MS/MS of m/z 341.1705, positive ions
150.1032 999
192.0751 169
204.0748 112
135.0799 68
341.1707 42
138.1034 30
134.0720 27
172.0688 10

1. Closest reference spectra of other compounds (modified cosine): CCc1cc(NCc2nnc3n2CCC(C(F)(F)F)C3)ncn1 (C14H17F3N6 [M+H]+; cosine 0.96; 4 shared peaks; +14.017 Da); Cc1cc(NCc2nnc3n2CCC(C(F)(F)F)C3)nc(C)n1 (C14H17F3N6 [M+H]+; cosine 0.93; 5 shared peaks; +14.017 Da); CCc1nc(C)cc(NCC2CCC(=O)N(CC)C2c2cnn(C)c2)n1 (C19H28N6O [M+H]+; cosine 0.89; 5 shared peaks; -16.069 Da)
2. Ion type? [M+H]+
3. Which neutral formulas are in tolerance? C17H22F6 (+1.9 ppm), C15H19F3N6 (+2.6 ppm), C19H26ClFO2 (+7.9 ppm), C10H22F2N8OS (+7.9 ppm); 46 CHNOPSFCl formulas within 10 ppm
4. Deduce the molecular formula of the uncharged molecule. C15H19F3N6
5. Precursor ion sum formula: C15H20F3N6+
6. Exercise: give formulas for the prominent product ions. 204.0748 C8H9F3N3+; 192.0751 C7H9F3N3+; 150.1032 C8H12N3+
7. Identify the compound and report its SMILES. N(Cc1nnc2n1CCC(C(F)(F)F)C2)c1cc(C(C)C)ncn1
8. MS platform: Bruker timsTOF Pro 2
9. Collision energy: 40 eV
10. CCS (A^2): 185.7
